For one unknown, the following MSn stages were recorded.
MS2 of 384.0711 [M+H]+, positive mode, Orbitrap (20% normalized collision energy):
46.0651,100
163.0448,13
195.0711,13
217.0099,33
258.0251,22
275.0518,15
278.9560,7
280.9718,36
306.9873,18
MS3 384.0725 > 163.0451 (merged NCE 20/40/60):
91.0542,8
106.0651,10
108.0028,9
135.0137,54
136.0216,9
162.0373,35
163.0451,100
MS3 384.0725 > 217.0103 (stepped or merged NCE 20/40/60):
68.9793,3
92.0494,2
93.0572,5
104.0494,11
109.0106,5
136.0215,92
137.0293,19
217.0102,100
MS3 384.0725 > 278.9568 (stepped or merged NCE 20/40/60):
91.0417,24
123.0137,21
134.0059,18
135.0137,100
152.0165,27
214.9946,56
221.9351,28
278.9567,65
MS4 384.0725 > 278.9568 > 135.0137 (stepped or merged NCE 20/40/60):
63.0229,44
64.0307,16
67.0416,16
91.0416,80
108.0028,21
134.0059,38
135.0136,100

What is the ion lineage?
C12H22N3O5S3+ -(C5H13NO3S)-> C7H9N2O2S2+
C12H22N3O5S3+ -(C5H15NO)-> C7H7N2O4S3+ -(H2NO4S2)-> C7H5NS+
Q: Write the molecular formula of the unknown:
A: C12H21N3O5S3
Q: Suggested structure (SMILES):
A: CCNC1CN(CCCOC)S(=O)(=O)c2sc(S(N)(=O)=O)cc21
Q: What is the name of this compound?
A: Brinzolamide
